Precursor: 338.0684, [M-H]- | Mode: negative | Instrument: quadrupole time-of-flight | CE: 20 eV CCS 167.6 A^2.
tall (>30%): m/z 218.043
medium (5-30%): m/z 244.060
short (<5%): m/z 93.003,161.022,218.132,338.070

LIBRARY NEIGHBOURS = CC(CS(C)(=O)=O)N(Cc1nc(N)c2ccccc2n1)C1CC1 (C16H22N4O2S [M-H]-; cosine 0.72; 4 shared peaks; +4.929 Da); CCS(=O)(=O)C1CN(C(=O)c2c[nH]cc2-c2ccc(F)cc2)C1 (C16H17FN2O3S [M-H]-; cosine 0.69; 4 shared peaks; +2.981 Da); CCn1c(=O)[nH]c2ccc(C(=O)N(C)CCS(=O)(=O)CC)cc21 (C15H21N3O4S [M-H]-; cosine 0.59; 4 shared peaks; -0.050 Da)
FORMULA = C13H16F3NO4S
SMILES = CCS(=O)(=O)CCN(C)C(=O)c1ccc(C(F)(F)F)cc1O
